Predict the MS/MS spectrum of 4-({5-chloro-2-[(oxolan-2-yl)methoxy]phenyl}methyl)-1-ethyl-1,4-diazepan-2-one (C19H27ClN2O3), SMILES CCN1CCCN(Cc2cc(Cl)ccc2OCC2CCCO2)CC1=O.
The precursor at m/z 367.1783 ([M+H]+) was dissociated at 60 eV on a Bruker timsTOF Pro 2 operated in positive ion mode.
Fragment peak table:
#质荷比|相对强度
146.074|100
125.016|73
115.055|51
117.071|48
131.050|41
155.027|31
145.066|29
153.048|29
CCS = 183.3
